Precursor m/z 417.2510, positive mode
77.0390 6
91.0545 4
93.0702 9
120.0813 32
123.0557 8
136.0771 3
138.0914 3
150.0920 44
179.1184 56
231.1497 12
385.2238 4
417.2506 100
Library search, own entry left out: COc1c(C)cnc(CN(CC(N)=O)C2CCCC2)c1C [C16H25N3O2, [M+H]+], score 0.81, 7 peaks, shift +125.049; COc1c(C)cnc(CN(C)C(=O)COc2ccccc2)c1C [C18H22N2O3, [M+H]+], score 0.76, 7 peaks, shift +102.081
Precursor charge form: [M+H]+
Deduce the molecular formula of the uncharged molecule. C22H32N4O4
Key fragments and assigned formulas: 385.2238 C21H29N4O3+, 231.1497 C14H19N2O+, 179.1184 C10H15N2O+, 150.0920 C9H12NO+, 138.0914 C8H12NO+, 123.0557 C6H7N2O+, 120.0813 C8H10N+, 91.0545 C7H7+
Which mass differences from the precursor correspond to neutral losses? CH4O (methanol) to 385.2238
How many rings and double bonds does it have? 9
Best-matching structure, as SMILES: COc1c(C)cnc(CN2CCC(OC)(c3nc(C4CCOCC4)no3)CC2)c1C
Which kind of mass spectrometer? Bruker timsTOF Pro 2
Collision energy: 20/40/60 eV combined
Collision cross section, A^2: 213.4
